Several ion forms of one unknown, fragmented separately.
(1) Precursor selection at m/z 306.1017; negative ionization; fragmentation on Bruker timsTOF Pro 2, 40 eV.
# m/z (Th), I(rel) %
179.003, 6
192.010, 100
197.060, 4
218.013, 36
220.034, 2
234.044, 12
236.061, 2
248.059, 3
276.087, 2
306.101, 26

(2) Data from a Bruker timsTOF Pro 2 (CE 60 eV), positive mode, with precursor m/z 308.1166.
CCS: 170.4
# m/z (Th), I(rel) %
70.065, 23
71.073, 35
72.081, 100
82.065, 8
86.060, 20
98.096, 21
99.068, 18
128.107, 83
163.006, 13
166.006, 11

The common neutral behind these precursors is 307.1090 from 306.1017 as [M-H]-; 307.1093 from 308.1166 as [M+H]+.
{"formula": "C15H18ClN3O2", "fragments": "from the [M+H]+ precursor, 128.107 C7H14NO+; 98.096 C6H12N+; 72.081 C4H10N+; 71.073 C4H9N+; 70.065 C4H8N+", "smiles": "CC1COCCN(Cc2nc3ccc(Cl)cc3c(=O)[nH]2)C1", "name": "6-chloro-2-[(6-methyl-1,4-oxazepan-4-yl)methyl]-3,4-dihydroquinazolin-4-one"}
